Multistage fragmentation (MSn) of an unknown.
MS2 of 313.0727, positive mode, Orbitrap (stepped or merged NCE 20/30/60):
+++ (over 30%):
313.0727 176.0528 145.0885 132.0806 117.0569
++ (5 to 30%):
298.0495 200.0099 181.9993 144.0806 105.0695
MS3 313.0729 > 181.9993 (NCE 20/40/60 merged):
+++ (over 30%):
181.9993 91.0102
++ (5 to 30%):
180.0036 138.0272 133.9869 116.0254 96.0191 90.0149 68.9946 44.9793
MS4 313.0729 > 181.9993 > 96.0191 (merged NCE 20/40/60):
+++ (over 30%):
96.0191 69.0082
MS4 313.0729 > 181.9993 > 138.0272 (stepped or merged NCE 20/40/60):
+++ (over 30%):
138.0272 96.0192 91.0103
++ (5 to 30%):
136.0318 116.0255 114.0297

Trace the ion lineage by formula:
C13H12F3N4S+ -(C9H9N)-> C4H3F3N3S+ -(CS)-> C3H3F3N3+
1. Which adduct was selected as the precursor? [M+H]+
2. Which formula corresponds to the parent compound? C13H11F3N4S
3. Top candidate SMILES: Cc1ccc(C2=Nn3c(nnc3C(F)(F)F)SC2)c(C)c1
